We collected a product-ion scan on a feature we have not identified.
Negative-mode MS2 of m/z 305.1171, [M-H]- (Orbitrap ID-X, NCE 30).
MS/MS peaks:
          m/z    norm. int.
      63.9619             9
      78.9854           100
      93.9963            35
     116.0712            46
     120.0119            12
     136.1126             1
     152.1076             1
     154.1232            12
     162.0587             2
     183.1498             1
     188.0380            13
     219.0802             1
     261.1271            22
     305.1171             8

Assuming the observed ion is [M-H]-, M is 305.1171 + 1.0073 = 306.1244 Da.
Mass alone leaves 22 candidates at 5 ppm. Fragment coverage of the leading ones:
C14H19N4O2P -0.6 ppm, 38%
C12H22N2O5S -1.9 ppm, 100%
C10H16F2N6O3 -2.7 ppm, 39%
C11H20FN4O3P -4.3 ppm, 32%
C12H20ClFN4O2 -4.9 ppm, 32%
m/z 78.9854 unexplained by C10H16F2N6O3; explained by C12H22N2O5S as CH3O2S-.
Assigned: C12H22N2O5S; ppm error -1.9; rings + double bonds 3.
Fragments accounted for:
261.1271 C11H21N2O3S-, loss of carbon dioxide (CO2)
188.0380 C7H10NO3S-, loss of C5H11NO2
154.1232 C9H16NO-, loss of C3H5NO4S
120.0119 C3H6NO2S-, loss of C9H15NO3
116.0712 C5H10NO2-, loss of C7H11NO3S
93.9963 CH4NO2S-, loss of C11H17NO3
78.9854 CH3O2S-, loss of C11H18N2O3
63.9619 O2S-, loss of C12H21N2O3
Each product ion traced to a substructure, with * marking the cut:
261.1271 *CN(CCC)C(=O)C1CCN(S(C)(=O)=O)CC1
188.0380 *C(=O)C1CCN(S(C)(=O)=O)CC1
116.0712 *N(CCC)CC(=O)O
93.9963 *N(*)S(C)(=O)=O
We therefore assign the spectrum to O=S(C)(=O)N1CCC(C(=O)N(CCC)CC(=O)O)CC1, a compound of formula C12H22N2O5S.
